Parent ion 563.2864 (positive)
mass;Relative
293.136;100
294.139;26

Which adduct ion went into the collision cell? [2M+Na]+
Formula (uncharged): C15H18N4O
MS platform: Bruker timsTOF Pro 2
CE: 20 eV
CCS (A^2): 246.2
